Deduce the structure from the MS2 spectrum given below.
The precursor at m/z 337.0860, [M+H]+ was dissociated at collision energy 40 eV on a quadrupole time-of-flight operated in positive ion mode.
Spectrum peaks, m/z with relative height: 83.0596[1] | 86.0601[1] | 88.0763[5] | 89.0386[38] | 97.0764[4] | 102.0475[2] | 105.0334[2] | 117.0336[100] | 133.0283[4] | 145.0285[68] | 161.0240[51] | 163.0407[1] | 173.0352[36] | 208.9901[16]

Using [M+H]+, the arithmetic 337.0860 - 1.0073 gives 336.0787 Da for M.
Elemental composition C15H16N2O5S (+2.2 ppm, RDBE 9), picked from 103 formulas within 10 ppm.
Can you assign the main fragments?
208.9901 C9H5O4S+, loss of C6H12N2O
145.0285 C9H5O2+, loss of C6H12N2O3S
117.0336 C8H5O+, loss of C7H12N2O4S
97.0764 C5H9N2+, loss of C10H8O5S
88.0763 C4H10NO+, loss of C11H7NO4S
Formula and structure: C15H16N2O5S; COCCN(CCC#N)S(=O)(=O)c1ccc2oc(=O)ccc2c1
